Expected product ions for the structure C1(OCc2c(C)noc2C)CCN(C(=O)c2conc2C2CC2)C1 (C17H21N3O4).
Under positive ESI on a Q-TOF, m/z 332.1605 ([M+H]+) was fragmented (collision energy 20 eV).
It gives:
68.050 9 [C4H6N+] / 110.060 100 [C6H8NO+] /
136.040 5 [C7H6NO2+] / 223.108 56 [C11H15N2O3+] /
332.162 10 [C17H22N3O4+]
Ion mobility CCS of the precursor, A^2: 169.3
